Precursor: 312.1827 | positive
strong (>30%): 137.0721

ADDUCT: [M+H]+
NEUTRAL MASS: 311.1746
FORMULA: C17H21N5O
FRAGMENTS: 137.0721 C7H9N2O+
SMILES: CCn1c(NC(=O)c2c(C)nn(C)c2C)nc2cc(C)ccc21
INSTRUMENT: Bruker timsTOF Pro 2
COLLISION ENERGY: 40 eV
CCS: 175.8
